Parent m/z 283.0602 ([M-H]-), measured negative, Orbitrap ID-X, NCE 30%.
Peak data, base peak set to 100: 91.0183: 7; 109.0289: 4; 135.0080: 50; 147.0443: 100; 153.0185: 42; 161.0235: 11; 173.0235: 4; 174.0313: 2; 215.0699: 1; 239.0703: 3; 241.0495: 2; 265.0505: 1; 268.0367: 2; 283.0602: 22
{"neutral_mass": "284.0685", "fragments": "239.0703 C15H11O3-, 173.0235 C10H5O3-, 161.0235 C9H5O3-, 147.0443 C9H7O2-, 135.0080 C7H3O3-, 109.0289 C6H5O2-, 91.0183 C6H3O-", "formula": "C16H12O5", "name": "Sappanone a", "smiles": "O=C1C(=Cc2ccc(O)c(O)c2)COc2cc(O)ccc21"}
